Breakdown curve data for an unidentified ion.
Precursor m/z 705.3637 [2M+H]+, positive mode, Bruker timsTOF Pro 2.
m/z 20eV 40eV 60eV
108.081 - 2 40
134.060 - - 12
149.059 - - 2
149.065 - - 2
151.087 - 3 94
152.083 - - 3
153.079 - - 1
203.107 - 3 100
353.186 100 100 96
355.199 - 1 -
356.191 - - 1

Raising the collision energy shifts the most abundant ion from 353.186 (C21H25N2O3+) to 203.107 (C13H15O2+).
FRAGMENTS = 353.186 C21H25N2O3+; 203.107 C13H15O2+; 151.087 C8H11N2O+; 134.060 C8H8NO+; 108.081 C7H10N+
FORMULA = C21H24N2O3
SMILES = Cc1cnccc1CC(=O)NC1(c2ccc3c(c2)OCCO3)CCCC1
NAME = N-[1-(2,3-dihydro-1,4-benzodioxin-6-yl)cyclopentyl]-2-(3-methylpyridin-4-yl)acetamide
